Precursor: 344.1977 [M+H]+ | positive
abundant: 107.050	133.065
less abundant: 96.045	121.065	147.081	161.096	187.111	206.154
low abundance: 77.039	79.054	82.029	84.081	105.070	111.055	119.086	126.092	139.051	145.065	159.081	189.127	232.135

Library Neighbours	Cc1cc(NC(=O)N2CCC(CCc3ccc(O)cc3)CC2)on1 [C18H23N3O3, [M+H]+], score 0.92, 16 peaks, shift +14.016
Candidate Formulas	C19H25N3O3 (+2.4 ppm), C16H26F5NO (-8.8 ppm), C9H29N9OS2 (-9.4 ppm); 39 CHNOPSFCl formulas within 10 ppm
Formula	C19H25N3O3
Diagnostic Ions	107.050 = hydroxybenzyl; 77.039 = phenyl
Name	4-[2-(4-hydroxyphenyl)ethyl]-N-[(3-methyl-1,2-oxazol-5-yl)methyl]piperidine-1-carboxamide
Smiles	Cc1cc(CNC(=O)N2CCC(CCc3ccc(O)cc3)CC2)on1
Instrument	Bruker timsTOF Pro 2
Collision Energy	40 eV
Ccs	191.4
